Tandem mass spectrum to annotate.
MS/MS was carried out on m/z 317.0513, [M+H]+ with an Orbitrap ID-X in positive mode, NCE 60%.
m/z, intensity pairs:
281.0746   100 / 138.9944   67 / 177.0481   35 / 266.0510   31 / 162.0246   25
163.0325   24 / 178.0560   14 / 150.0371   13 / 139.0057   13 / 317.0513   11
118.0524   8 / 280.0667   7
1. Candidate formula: C16H13ClN2OS
2. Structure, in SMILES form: Cc1cc(C)c2c(N)c(C(=O)c3cccc(Cl)c3)sc2n1
3. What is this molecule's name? (3-amino-4,6-dimethylthieno[2,3-b]pyridin-2-yl)(3-chlorophenyl)methanone
